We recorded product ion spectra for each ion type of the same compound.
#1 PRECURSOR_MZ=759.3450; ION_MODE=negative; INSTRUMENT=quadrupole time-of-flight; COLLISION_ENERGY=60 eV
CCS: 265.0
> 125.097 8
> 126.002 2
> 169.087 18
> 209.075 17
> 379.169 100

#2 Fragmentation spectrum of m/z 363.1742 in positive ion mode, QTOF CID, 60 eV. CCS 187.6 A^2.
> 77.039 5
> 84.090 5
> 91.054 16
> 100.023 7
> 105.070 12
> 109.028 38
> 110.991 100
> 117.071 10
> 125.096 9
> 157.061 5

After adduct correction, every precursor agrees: 380.1761 from 759.3450 as [2M-H]-; 380.1775 from 363.1742 as [M+H-H2O]+.
Formula: C19H28N2O4S
Fragments: from the [M+H-H2O]+ precursor, 125.096 C8H13O+, 110.991 C5H3OS+, 109.028 C6H5O2+, 105.070 C8H9+, 91.054 C7H7+
Name: 3,5-dimethyl-3-[4-(thiophene-3-carbonyl)-1,4-diazepane-1-carbonyl]hexanoic acid
Smiles: CC(C)CC(C)(CC(=O)O)C(=O)N1CCCN(C(=O)c2ccsc2)CC1
